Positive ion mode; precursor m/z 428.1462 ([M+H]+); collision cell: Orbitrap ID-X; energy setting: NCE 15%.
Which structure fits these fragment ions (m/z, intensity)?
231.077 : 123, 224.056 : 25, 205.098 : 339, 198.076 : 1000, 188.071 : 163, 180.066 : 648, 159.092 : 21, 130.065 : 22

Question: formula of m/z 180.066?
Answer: C9H10NO3+
Question: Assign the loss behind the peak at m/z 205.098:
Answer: C10H9NO5
Question: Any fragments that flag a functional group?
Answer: 159.092 = tryptophan immonium, 130.065 = indolylmethyl (quinolinium)
Question: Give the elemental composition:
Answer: C21H21N3O7
Question: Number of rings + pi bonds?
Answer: 13
Question: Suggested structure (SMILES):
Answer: COc1cc(NC(=O)NC(Cc2c[nH]c3ccccc23)C(=O)O)c(C(=O)O)cc1OC
